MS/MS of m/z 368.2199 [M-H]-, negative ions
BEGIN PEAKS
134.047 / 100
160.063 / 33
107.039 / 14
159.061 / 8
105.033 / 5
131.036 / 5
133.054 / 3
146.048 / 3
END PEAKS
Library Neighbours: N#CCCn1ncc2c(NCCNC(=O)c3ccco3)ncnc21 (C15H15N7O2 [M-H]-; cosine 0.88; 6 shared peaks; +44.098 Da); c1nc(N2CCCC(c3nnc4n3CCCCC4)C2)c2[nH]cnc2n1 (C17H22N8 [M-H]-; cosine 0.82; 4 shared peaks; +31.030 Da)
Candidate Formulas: C19H27N7O (-1.4 ppm), C16H33F2N3O2S (+2.8 ppm), C16H30F3N3O3 (+8.8 ppm); 34 CHNOPSFCl formulas within 10 ppm
Formula: C19H27N7O
Fragments: 160.063 C7H6N5-, 134.047 C5H4N5-, 131.036 C6H3N4-
Smiles: C1(Nc2ncnc3c2cnn3C(C)(C)C)CCCOC1c1nccn1CC
Instrument: Bruker timsTOF Pro 2
Collision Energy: 60 eV
Ccs: 196.3
